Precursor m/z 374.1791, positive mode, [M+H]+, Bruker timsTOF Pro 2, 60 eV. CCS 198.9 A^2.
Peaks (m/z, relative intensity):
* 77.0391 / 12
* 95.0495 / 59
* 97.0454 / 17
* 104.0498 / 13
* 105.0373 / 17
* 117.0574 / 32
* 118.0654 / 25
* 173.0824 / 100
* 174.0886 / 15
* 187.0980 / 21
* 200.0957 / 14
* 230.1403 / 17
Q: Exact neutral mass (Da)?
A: 373.1714
Q: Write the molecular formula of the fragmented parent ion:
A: C19H22F2N5O+
Q: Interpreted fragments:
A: 230.1403 C12H16N5+, 187.0980 C10H11N4+, 173.0824 C9H9N4+, 118.0654 C8H8N+, 95.0495 C6H7O+
Q: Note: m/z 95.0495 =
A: C6H7O+
Q: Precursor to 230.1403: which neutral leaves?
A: C7H6F2O
Q: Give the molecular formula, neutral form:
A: C19H21F2N5O
Q: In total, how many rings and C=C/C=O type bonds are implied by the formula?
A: 11
Q: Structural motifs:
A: amide, aniline nitrogen, pyridine, piperazine, pyrazole
Q: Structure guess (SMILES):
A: O=C(N1CCN(c2cc(-c3cccnc3)n[nH]2)CC1)C12CCCC1C2(F)F
